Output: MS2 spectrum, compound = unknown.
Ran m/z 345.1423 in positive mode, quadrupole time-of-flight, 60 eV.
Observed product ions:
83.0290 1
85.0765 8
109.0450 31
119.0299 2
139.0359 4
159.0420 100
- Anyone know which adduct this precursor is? [M+H]+
- Molecular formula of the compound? C16H19F3N2O3
- Suggested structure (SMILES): CC(C(=O)O)C(=O)N1CCN(Cc2ccc(C(F)(F)F)cc2)CC1
- Putative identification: 2-methyl-3-oxo-3-(4-{[4-(trifluoromethyl)phenyl]methyl}piperazin-1-yl)propanoic acid
